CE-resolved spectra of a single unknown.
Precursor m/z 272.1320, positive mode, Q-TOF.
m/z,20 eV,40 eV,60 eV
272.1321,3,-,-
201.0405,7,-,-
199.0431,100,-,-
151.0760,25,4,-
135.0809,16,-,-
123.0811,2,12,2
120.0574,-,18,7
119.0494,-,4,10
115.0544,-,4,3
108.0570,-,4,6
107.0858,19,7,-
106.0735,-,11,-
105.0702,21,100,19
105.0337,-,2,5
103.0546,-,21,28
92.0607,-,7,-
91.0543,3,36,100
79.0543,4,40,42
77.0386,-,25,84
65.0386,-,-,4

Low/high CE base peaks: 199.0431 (C9H11O3S+) / 91.0543 (C7H7+).
Identify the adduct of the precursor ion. [M+H]+
What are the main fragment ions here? 199.0431 C9H11O3S+, 135.0809 C9H11O+, 123.0811 C8H11O+, 120.0574 C8H8O+, 107.0858 C8H11+, 105.0702 C8H9+, 103.0546 C8H7+, 91.0543 C7H7+
Neutral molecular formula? C13H21NO3S
Give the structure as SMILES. COc1cc(C)c(C)cc1S(=O)(=O)NCC(C)C
